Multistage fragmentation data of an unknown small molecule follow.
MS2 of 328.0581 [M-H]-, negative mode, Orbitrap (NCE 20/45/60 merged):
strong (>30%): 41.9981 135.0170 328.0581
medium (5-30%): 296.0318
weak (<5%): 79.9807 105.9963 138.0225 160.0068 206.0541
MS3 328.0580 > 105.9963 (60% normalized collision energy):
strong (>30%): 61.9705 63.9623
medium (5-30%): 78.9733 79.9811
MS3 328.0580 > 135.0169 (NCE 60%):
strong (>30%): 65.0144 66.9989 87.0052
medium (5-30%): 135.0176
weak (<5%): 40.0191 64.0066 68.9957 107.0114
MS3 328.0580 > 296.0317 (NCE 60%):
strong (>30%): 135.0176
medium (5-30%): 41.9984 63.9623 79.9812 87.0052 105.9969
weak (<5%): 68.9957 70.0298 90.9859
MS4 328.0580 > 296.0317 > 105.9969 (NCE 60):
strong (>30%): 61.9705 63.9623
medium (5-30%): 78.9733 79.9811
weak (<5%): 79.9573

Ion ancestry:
C10H13F3N3O4S- -(C8H9F3N2O2)-> C2H4NO2S-
C10H13F3N3O4S- -(C6H11NO4S)-> C4H2F3N2-
C10H13F3N3O4S- -(CH4O)-> C9H9F3N3O3S- -(C7H5F3N2O)-> C2H4NO2S-
Formula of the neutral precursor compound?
C10H14F3N3O4S
Connectivity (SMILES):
S(=O)(=O)(CCOC)NC(=O)C(C)n1ccc(C(F)(F)F)n1
